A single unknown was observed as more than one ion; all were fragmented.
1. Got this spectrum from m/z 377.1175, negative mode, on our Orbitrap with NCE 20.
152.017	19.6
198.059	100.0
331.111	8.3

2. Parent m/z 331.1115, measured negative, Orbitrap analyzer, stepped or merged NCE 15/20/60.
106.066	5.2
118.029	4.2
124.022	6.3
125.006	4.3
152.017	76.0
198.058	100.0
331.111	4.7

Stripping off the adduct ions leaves 332.1193 from 377.1175 as [M+HCOO]-; 332.1188 from 331.1115 as [M-H]-.
Formula	C17H20N2O3S
Fragments	from the [M+HCOO]- precursor, 331.111 C17H19N2O3S-, 198.059 C9H12NO2S-
Smiles	CCOC(=O)c1c(NC(=O)Nc2ccccc2C)sc(C)c1C
